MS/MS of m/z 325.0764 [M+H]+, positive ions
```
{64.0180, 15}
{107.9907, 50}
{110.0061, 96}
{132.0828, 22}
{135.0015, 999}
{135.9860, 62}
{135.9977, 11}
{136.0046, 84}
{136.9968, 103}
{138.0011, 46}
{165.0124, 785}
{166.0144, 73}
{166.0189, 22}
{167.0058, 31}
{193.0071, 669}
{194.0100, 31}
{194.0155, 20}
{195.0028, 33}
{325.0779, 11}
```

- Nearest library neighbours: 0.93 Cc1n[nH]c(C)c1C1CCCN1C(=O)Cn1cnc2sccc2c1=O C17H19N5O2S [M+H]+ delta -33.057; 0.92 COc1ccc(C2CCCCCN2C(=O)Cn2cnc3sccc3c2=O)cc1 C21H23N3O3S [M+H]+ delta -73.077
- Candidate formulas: C16H12N4O2S (+3.2 ppm), C18H13ClN2O2 (+7.9 ppm), C10H14ClF5N2O2 (+8.4 ppm); 92 CHNOPSFCl formulas within 10 ppm
- Provide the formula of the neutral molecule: C16H12N4O2S
- Give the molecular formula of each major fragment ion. 165.0124 C7H5N2OS+, 135.9860 C6H2NOS+, 135.0015 C6H3N2S+
- If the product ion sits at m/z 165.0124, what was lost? C9H8N2O
- Suggested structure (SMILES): Cc1ccc(-c2noc(Cn3cnc4sccc4c3=O)n2)cc1
- Which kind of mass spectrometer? Bruker timsTOF Pro 2
- Which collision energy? stepped 20/40/60 eV
- Collision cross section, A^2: 174.7
